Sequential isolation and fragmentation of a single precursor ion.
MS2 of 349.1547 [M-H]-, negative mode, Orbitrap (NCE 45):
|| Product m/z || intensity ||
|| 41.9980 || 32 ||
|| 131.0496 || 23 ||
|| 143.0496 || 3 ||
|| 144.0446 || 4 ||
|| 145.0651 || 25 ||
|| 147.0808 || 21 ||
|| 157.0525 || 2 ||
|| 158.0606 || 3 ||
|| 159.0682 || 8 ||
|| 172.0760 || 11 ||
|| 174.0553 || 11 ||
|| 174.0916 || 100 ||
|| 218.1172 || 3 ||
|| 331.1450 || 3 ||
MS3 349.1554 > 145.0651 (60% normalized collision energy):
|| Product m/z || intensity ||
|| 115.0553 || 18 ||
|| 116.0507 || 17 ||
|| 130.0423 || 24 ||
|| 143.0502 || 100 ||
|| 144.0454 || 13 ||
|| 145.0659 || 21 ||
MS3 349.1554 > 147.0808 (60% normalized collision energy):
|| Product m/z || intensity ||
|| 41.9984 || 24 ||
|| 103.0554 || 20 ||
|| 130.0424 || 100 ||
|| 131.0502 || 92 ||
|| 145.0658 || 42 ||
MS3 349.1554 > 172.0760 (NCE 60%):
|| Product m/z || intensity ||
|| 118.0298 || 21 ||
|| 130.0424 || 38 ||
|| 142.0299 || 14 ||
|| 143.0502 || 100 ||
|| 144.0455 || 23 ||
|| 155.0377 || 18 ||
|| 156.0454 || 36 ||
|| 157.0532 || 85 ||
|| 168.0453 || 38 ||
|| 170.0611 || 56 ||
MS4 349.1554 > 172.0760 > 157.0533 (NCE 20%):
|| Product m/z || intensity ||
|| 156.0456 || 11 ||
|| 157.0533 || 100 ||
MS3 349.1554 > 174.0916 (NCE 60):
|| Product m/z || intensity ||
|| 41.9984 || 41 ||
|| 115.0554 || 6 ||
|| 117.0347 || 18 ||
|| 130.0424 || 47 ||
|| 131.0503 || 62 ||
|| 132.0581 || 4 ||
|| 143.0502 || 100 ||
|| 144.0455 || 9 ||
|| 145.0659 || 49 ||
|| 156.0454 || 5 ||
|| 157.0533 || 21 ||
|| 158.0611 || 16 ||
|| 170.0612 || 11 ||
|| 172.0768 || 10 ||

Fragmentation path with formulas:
C21H21N2O3- -(C11H12N2O2)-> C10H9O-
C21H21N2O3- -(C11H10N2O2)-> C10H11O-
C21H21N2O3- -(C10H11NO2)-> C11H10NO- -(CH3)-> C10H7NO-
C21H21N2O3- -(C10H9NO2)-> C11H12NO-
- Composition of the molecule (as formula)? C21H22N2O3
- Connectivity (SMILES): NC(=O)c1ccccc1CCC(=O)N1Cc2ccc(O)cc2C2(CC2)C1
